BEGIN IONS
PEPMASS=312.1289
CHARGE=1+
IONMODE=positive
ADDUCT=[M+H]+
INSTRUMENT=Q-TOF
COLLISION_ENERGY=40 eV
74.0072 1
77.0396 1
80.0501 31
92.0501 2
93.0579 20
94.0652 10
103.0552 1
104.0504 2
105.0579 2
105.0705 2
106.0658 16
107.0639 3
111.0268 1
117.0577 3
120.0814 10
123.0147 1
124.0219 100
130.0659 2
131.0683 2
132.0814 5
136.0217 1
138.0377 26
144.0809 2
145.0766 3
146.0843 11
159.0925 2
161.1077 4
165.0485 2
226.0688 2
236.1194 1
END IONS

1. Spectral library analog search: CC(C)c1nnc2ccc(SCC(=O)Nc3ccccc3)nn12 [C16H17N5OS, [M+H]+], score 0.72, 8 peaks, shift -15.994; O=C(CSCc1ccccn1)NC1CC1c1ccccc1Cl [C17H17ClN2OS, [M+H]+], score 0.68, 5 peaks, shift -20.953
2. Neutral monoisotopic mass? 311.1205
3. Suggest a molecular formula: C16H17N5S
4. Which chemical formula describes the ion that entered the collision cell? C16H18N5S+
5. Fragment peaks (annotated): 138.0377 C7H8NS+, 124.0219 C6H6NS+, 80.0501 C5H6N+
6. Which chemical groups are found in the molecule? thioether; benzene ring; pyridine
7. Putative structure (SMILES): Cc1cccc(C)c1-n1nnnc1CSCc1ccncc1
